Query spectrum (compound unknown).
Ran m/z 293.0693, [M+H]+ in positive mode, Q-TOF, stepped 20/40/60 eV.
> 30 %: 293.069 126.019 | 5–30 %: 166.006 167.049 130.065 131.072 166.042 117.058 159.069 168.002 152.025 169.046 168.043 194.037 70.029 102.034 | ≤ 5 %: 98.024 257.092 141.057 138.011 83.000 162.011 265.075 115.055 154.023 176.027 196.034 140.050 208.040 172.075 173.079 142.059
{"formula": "C14H13ClN2O3", "smiles": "COc1cc(C(=O)N2CCCc3cccc(Cl)c32)on1", "name": "8-chloro-1-(3-methoxy-1,2-oxazole-5-carbonyl)-1,2,3,4-tetrahydroquinoline"}
